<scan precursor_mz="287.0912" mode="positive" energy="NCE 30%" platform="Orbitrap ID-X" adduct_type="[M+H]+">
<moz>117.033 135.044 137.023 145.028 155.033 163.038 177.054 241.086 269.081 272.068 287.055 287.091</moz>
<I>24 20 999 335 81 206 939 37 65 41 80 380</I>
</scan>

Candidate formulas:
C10H7FN10 (0.0 ppm), C16H14O5 (-0.7 ppm), C9H20ClN2O4P (-3.5 ppm); 23 CHNOPSFCl formulas within 5 ppm
What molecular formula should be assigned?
C16H14O5
Composition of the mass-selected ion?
C16H15O5+
